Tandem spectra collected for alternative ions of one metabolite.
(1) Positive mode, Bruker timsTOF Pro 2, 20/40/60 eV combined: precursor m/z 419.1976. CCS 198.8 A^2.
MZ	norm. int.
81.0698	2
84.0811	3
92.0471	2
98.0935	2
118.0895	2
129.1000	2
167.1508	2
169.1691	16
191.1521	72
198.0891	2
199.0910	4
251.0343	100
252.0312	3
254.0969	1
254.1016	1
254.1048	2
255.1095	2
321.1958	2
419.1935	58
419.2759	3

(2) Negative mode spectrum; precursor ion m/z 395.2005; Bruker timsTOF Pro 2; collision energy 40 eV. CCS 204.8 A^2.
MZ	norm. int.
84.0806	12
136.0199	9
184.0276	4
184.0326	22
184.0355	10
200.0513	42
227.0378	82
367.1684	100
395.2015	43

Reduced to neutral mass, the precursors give 396.2084 from 419.1976 as [M+Na]+; 396.2078 from 395.2005 as [M-H]-.
- Formula: C21H25FN6O
- Product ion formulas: from the [M-H]- precursor, 367.1684 C19H20FN6O-, 227.0378 C11H4FN4O-, 184.0326 C10H3FN3-, 84.0806 C5H10N-
- Output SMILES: CC1CN(C(=O)Nc2ccn(-c3cccc(F)c3C#N)n2)CCN(C2CCC2)C1
